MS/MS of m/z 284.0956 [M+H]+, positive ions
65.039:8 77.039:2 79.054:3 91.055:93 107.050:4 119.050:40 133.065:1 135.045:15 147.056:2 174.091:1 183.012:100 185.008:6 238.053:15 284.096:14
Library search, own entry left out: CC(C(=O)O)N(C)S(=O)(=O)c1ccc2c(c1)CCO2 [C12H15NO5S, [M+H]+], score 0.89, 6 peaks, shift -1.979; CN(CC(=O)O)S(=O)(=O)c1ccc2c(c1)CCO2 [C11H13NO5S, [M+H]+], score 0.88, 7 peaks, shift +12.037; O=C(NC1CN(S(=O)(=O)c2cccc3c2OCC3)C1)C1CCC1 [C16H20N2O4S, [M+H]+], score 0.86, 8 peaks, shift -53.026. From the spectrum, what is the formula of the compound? C13H17NO4S. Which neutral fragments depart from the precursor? C2H6O (ethanol) to 238.053. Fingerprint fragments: 91.055 = benzyl/tropylium. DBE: 6. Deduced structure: CCOC1CN(S(=O)(=O)c2cccc3c2OCC3)C1. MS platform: Bruker timsTOF Pro 2. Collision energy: 20/40/60 eV combined. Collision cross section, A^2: 159.8.
